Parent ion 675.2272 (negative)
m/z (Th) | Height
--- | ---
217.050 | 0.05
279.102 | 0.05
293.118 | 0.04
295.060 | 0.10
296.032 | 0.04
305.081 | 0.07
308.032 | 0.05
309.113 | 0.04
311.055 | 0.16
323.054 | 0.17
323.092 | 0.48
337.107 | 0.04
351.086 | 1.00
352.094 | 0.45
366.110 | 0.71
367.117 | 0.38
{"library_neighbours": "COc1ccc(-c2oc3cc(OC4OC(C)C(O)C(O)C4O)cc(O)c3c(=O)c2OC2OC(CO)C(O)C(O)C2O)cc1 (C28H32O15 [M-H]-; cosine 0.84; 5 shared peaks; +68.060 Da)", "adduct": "[M-H]-", "neutral_mass": "676.2367", "formula": "C33H40O15", "fragments": "367.117 C21H19O6-; 366.110 C21H18O6-; 352.094 C20H16O6-; 351.086 C20H15O6-; 323.092 C19H15O5-; 323.054 C18H11O6-; 311.055 C17H11O6-; 295.060 C17H11O5-", "class": "Phenylpropanoids and polyketides > Flavonoids > Flavonoid glycosides", "np_class": "Shikimates and Phenylpropanoids > Flavonoids", "smiles": "COc1ccc(-c2oc3c(CC=C(C)C)c(O)cc(O)c3c(=O)c2OC2OC(C)C(O)C(O)C2OC2OC(CO)C(O)C(O)C2O)cc1", "name": "Sagittatoside A", "main_genus": "Epimedium", "instrument": "Orbitrap ID-X", "collision_energy": "45% (normalized)"}
